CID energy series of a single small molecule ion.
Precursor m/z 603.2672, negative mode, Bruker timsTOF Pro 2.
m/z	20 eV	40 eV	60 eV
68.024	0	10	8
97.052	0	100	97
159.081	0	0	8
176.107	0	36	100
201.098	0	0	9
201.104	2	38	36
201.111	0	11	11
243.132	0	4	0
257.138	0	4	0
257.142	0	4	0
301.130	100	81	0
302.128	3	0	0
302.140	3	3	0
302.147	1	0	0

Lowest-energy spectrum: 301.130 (C15H17N4O3-) on top. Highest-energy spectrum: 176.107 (C11H14NO-) on top.
{"adduct": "[2M-H]-", "fragments": "301.130 C15H17N4O3-; 176.107 C11H14NO-; 97.052 C3H5N4-; 68.024 C2H2N3-", "formula": "C15H18N4O3", "smiles": "CC(C)(CC(=O)Nc1ncn(CC(=O)O)n1)c1ccccc1", "name": "2-[3-(3-methyl-3-phenylbutanamido)-1H-1,2,4-triazol-1-yl]acetic acid"}
